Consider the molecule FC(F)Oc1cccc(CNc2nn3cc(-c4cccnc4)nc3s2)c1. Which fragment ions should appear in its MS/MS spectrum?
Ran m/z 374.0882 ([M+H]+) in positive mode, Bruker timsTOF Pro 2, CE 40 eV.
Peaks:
Major | 104.050, 217.042, 374.089 [C17H14F2N5OS+]
Moderate | 118.053, 131.049, 162.025, 176.028, 307.089 [C16H13N5S+]
Minor | 105.045, 178.032, 219.040, 354.082 [C17H13FN5OS+]
